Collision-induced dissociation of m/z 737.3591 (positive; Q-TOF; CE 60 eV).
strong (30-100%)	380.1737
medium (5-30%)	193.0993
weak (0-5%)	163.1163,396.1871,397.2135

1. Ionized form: [2M+Na]+
2. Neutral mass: 357.1853
3. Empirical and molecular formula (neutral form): C20H24FN3O2
4. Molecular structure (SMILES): CC1Cc2c(C(=O)N(Cc3cccc(F)c3)C3CC3)nn(C)c2C(C)O1
